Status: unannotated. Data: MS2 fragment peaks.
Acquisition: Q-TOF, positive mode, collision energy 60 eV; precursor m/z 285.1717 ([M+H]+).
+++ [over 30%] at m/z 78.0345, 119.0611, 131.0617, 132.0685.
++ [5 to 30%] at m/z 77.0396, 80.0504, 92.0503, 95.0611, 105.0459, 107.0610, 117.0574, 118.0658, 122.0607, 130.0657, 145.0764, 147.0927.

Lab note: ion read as [M+H]+, so M = 285.1717 - 1.0073 = 284.1644 Da.
16 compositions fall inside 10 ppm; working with C16H20N4O (+2.5 ppm; RDBE 9).
MS2 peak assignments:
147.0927 C9H11N2+, loss of C7H10N2O
145.0764 C9H9N2+, loss of C7H12N2O
132.0685 C8H8N2+, loss of C8H13N2O
131.0617 C8H7N2+, loss of C8H14N2O
119.0611 C7H7N2+, loss of C9H14N2O
107.0610 C6H7N2+, loss of C10H14N2O
78.0345 C5H4N+, loss of C11H17N3O
Which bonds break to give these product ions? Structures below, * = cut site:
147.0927 *C1CCN(c2ccccn2)C1
145.0764 *C1CCN(c2ccccn2)C1
132.0685 *CCN(C*)c1ccccn1
131.0617 *CCN(C*)c1ccccn1
Candidate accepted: COc1cccc(CNC2CCN(c3ccccn3)C2)n1, C16H20N4O.
No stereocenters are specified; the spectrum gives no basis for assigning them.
